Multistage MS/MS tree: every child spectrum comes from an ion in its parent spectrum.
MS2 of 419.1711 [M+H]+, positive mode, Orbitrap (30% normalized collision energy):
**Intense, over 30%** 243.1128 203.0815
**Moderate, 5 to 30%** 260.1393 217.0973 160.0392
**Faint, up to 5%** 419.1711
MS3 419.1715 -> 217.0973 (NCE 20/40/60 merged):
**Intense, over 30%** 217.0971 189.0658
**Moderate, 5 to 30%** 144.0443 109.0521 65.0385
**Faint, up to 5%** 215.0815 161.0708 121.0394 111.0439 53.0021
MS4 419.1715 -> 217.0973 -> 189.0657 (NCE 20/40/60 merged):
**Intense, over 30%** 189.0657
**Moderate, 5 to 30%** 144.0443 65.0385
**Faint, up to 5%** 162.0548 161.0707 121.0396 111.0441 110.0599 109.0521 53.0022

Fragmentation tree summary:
C23H23N4O4+ -(C11H10N2O2)-> C12H13N2O2+ -(C2H4)-> C10H9N2O2+
Formula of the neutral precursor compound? C23H22N4O4
Best-matching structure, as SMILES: CCOc1ccc(-c2ccc(=O)n(CCNC(=O)Cc3noc4ccccc34)n2)cc1
